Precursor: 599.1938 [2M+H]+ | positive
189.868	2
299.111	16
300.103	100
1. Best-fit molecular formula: C12H17N3O4S
2. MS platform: Bruker timsTOF Pro 2
3. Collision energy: 20 eV
4. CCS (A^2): 235.4
